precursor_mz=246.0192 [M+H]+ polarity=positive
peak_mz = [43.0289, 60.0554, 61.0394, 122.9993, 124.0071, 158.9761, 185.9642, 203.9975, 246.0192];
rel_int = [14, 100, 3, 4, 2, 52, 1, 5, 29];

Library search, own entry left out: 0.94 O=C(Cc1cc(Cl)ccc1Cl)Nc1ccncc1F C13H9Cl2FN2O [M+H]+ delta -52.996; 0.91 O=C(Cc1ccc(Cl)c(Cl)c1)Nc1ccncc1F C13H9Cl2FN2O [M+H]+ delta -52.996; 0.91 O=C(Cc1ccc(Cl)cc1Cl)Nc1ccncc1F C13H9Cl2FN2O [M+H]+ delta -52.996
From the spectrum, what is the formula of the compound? C9H9Cl2N3O
Calculated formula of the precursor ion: C9H10Cl2N3O+
What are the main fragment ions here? 158.9761 C7H5Cl2+, 122.9993 C7H4Cl+, 60.0554 CH6N3+, 43.0289 CH3N2+
How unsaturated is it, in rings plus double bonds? 6
Q: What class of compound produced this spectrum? Halobenzenes
Structure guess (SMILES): O=C(Cc1c(Cl)cccc1Cl)N=C(N)N
Record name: guanfacine
MS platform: Orbitrap ID-X
Which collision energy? stepped or merged NCE 20/30/60
